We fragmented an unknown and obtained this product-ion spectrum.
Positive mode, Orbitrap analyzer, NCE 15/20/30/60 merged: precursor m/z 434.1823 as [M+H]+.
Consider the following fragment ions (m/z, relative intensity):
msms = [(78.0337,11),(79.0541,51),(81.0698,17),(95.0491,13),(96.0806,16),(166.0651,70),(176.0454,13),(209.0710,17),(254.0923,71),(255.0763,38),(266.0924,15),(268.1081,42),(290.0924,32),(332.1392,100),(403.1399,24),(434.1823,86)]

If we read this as [M+H]+, the neutral should be 434.1823 - 1.0073 = 433.1750 Da.
Filtering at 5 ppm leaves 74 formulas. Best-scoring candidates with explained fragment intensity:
C23H23N5O4 0.0 ppm, 100%
C18H24ClN9O2 +2.0 ppm, 94%
C17H24N9O3P +2.4 ppm, 94%
C23H23N5O4 is favoured by the fragmentation data (0.0 ppm; RDBE 15).
Key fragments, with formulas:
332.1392 C20H18N3O2+, loss of C3H6N2O2
290.0924 C17H12N3O2+, loss of C6H12N2O2
268.1081 C15H14N3O2+, loss of C8H10N2O2
254.0923 C14H12N3O2+, loss of C9H12N2O2
79.0541 C6H7+, loss of C17H17N5O4
So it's Cc1ccc(-c2cc(C(=O)NCC3CCCC34NC(=O)NC4=O)c3c(C)noc3n2)cc1, which fits C23H23N5O4.
